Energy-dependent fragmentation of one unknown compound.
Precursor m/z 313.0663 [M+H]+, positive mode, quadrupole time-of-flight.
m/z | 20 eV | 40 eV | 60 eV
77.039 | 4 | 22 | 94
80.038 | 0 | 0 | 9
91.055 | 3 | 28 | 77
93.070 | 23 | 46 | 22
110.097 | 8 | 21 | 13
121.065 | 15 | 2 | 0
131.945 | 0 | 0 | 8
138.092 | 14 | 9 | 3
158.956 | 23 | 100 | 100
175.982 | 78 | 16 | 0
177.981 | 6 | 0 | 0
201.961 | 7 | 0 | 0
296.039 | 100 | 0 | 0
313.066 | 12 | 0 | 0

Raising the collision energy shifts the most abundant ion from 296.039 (C12H15BrN3O+) to 158.956 (C4H4BrN2+).
- Provide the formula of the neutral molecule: C12H17BrN4O
- Inferred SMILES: c1(CNC(=O)C2CC3CC(N)C3C2)[nH]ncc1Br
